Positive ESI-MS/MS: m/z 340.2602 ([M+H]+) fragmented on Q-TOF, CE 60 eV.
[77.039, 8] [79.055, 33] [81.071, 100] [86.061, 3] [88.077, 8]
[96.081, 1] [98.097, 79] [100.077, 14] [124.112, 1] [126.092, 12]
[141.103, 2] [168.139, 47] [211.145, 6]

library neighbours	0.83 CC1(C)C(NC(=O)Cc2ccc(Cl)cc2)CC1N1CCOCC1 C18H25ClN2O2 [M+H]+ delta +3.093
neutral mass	339.2522
candidate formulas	C18H33N3O3 (+2.2 ppm), C13H34ClN7O (+4.7 ppm), C12H34N7O2P (+5.2 ppm), C23H33NO (-9.7 ppm); 13 CHNOPSFCl formulas within 10 ppm
formula	C18H33N3O3
groups	methoxy, tertiary amine, urea, morpholine
smiles	COC1CCC(NC(=O)NC2CCCCC2N2CCOCC2)CC1
